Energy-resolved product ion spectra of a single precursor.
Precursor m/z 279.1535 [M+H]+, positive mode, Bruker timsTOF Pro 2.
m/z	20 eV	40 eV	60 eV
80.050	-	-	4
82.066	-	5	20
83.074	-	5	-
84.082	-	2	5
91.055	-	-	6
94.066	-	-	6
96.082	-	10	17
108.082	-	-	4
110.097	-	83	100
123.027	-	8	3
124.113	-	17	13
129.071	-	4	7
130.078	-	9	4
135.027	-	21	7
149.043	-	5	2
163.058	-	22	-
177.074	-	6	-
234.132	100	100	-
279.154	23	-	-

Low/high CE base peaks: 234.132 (C14H20NS+) / 110.097 (C7H12N+).
Identify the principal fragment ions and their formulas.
234.132 C14H20NS+, 163.058 C10H11S+, 135.027 C8H7S+, 124.113 C8H14N+, 110.097 C7H12N+, 96.082 C6H10N+, 82.066 C5H8N+
Q: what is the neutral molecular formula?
C15H22N2OS
Any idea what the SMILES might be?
C1C(CSc2ccccc2)CCN1C(CC)C(N)=O
What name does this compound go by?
2-{3-[(phenylsulfanyl)methyl]pyrrolidin-1-yl}butanamide
